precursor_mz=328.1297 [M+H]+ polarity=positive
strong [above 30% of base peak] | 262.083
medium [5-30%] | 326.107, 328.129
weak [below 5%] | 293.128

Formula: C17H17N3O4
Smiles: Cc1ccc(O)c(NC(=O)CN2C(=O)C3C4C=CC(C4)C3C2=O)n1
Name: 2-{3,5-dioxo-4-azatricyclo[5.2.1.0,2,6]dec-8-en-4-yl}-N-(3-hydroxy-6-methylpyridin-2-yl)acetamide
Instrument: Bruker timsTOF Pro 2
Collision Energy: 20 eV
Ccs: 175.0
